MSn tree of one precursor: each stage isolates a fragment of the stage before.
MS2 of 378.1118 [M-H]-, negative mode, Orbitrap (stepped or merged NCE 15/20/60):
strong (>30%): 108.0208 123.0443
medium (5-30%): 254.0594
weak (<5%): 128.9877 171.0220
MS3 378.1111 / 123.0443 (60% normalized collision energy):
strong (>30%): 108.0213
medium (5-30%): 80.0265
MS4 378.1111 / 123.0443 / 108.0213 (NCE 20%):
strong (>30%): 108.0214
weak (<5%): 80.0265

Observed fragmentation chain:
C17H20N3O5S-, minus C10H13N3O3S gives C7H7O2-, minus CH3 gives C6H4O2-
{"formula": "C17H21N3O5S", "smiles": "COc1ccccc1OCCNS(=O)(=O)c1cc2n(c1)CCCNC2=O"}
